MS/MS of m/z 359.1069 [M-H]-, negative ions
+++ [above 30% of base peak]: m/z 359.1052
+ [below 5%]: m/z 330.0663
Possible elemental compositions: C17H22ClFO5 (+0.5 ppm), C18H20N2O4S (-0.6 ppm), C13H27Cl2N2O3P (+1.5 ppm), C14H24F3O3PS (+1.6 ppm), C12H26Cl2N4O2S (-3.3 ppm); 55 CHNOPSFCl formulas within 5 ppm. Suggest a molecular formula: C18H20N2O4S. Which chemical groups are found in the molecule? amide, aniline nitrogen, sulfonamide, benzene ring. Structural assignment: CCOc1ccccc1NC(=O)c1ccccc1NS(=O)(=O)C1CC1. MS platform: Orbitrap ID-X. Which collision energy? NCE 20.
